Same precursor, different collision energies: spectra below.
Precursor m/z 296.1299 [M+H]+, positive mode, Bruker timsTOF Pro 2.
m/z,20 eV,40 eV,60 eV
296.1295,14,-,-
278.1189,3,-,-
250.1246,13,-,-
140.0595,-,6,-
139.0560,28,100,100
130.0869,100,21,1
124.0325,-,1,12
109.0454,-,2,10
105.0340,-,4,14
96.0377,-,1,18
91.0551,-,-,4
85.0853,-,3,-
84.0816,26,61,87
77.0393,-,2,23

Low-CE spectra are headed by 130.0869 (C6H12NO2+); high-CE spectra are headed by 139.0560 (C8H8FO+).
FRAGMENTS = 250.1246 C14H17FNO2+; 139.0560 C8H8FO+; 130.0869 C6H12NO2+; 124.0325 C7H5FO+; 109.0454 C7H6F+; 105.0340 C7H5O+; 96.0377 C6H5F+; 84.0816 C5H10N+
FORMULA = C15H18FNO4
SMILES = COc1ccc(CC(=O)N2CCCCC2C(=O)O)cc1F
